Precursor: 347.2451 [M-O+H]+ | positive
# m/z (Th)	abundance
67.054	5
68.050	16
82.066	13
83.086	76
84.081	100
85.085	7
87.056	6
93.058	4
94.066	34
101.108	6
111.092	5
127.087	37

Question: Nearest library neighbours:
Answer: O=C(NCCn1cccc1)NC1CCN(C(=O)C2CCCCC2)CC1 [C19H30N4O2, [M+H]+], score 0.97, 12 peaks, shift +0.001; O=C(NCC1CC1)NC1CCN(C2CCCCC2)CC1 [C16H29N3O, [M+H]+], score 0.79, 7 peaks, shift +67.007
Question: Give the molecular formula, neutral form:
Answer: C19H30N4O3
Question: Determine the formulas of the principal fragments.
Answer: 127.087 C6H11N2O+, 101.108 C5H13N2+, 94.066 C6H8N+, 87.056 C3H7N2O+, 84.081 C5H10N+, 83.086 C6H11+, 82.066 C5H8N+, 68.050 C4H6N+
Question: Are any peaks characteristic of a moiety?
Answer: 84.081 = tetrahydropyridinium (piperidine type)
Question: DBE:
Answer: 7
Question: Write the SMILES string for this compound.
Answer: CNC(=O)c1ccc(C2CCCCN2CC(=O)NC2CCOCC2)n1C
Question: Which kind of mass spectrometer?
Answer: Bruker timsTOF Pro 2
Question: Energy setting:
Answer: 60 eV
Question: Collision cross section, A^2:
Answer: 184.9
